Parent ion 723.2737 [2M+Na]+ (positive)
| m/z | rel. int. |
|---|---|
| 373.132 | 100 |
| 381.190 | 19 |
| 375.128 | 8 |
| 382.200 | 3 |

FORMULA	C16H22N4O3S
PRECURSOR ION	C32H44N8NaO6S2+
INSTRUMENT	Bruker timsTOF Pro 2
COLLISION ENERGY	40 eV
CCS	268.6
